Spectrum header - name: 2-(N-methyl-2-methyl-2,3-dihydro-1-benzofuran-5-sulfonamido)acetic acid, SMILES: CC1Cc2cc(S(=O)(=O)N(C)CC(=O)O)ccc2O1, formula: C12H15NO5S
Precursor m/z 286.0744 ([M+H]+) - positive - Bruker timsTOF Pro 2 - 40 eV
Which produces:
77.0382: 18 = C6H5+; 79.0544: 18 = C6H7+; 103.0545: 19 = C8H7+; 105.0706: 38 = C8H9+; 115.0537: 4 = C9H7+; 133.0657: 100 = C9H9O+; 149.0610: 32; 197.0241: 5
Ion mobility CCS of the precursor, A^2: 160.1
